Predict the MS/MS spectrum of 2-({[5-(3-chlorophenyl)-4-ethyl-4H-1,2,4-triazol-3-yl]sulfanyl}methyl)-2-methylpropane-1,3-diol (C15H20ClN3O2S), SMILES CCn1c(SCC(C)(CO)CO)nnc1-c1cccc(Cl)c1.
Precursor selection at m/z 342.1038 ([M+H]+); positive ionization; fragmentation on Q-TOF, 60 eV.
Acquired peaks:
102.035 21
111.000 97 C6H4Cl+
117.045 23
118.053 29
119.062 49
127.019 53
137.003 243
138.011 903
153.022 190
154.030 368
166.043 36 C7H8N3S+
169.983 40
177.035 25
178.018 76 C8H5ClN3+
180.033 47 C8H7ClN3+
212.005 999 C8H7ClN3S+
240.036 99 C10H11ClN3S+
